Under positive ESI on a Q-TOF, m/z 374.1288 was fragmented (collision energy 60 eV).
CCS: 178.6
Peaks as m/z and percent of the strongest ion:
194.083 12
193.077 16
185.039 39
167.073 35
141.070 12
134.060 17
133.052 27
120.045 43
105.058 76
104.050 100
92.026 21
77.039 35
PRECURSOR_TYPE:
[M+H]+
Possible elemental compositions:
C17H19N5O3S (+1.8 ppm), C12H14F3N9O2 (-2.0 ppm), C9H17F6N5O4 (+8.2 ppm), C14H15N9O4 (-8.5 ppm); 104 CHNOPSFCl formulas within 10 ppm
From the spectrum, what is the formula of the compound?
C17H19N5O3S
Identify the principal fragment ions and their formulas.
134.060 C8H8NO+; 120.045 C7H6NO+; 105.058 C7H7N+; 104.050 C7H6N+; 77.039 C6H5+
Q: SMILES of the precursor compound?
CC(C)NS(=O)(=O)c1ccc(NC(=O)Cn2nnc3ccccc32)cc1
